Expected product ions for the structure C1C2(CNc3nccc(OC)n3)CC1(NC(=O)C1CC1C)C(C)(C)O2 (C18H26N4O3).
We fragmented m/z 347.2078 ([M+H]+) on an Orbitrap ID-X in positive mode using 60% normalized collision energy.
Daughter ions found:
ABUNDANT:
55.0540 [C4H7+] 83.0488 [C5H7O+] 122.0961 [C8H12N+] 138.0660 [C6H8N3O+]
LESS ABUNDANT:
70.0284 [C3H4NO+] 95.0852 [C7H11+] 105.0696 [C8H9+] 107.0727 [C7H9N+] 109.0393 [C5H5N2O+] 126.0659 [C5H8N3O+] 127.0499 161.1071 [C10H13N2+] 203.1180 [C12H15N2O+] 230.1290 [C13H16N3O+]
LOW ABUNDANCE:
55.0176 [C3H3O+] 79.0539 [C6H7+] 106.0649 [C7H8N+] 120.0805 [C8H10N+] 174.0913 [C11H12NO+] 247.1557 [C13H19N4O+]
